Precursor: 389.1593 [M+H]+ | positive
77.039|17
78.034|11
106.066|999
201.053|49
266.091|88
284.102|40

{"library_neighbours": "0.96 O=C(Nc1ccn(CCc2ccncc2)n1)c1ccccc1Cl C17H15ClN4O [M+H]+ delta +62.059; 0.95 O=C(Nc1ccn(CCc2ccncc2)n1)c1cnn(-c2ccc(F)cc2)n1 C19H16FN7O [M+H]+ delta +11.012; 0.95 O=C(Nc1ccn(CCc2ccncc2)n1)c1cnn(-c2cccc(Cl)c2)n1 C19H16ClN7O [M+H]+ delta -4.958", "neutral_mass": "388.1511", "candidate_formulas": "C20H19F3N4O (+2.4 ppm), C12H18F2N10O3 (-2.9 ppm), C15H28ClF2N2O3P (+6.7 ppm), C14H24F4N4O2S (-9.2 ppm); 120 CHNOPSFCl formulas within 10 ppm", "formula": "C20H19F3N4O", "smiles": "O=C(Nc1ccn(CCc2ccncc2)n1)c1ccc(CCC(F)(F)F)cc1", "instrument": "Bruker timsTOF Pro 2", "collision_energy": "40 eV", "ccs": "195.6"}
